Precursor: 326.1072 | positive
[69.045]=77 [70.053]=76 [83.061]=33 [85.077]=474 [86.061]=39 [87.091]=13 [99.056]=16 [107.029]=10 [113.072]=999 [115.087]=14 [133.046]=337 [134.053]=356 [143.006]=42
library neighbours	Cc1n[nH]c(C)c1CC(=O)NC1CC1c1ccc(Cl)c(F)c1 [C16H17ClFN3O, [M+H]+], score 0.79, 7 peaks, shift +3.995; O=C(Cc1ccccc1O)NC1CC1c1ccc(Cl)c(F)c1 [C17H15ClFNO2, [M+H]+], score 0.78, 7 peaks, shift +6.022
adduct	[M+H]+
formula	C15H17ClFN3O2
precursor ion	C15H18ClFN3O2+
groups	lactam; urea; benzene ring; piperazine; aryl fluoride; aryl chloride
smiles	CN1CCN(C(=O)NC2CC2c2ccc(Cl)c(F)c2)CC1=O
name	N-[(1R,2S)-2-(4-chloro-3-fluorophenyl)cyclopropyl]-4-methyl-3-oxopiperazine-1-carboxamide
instrument	Bruker timsTOF Pro 2
collision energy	60 eV
ccs	183.2
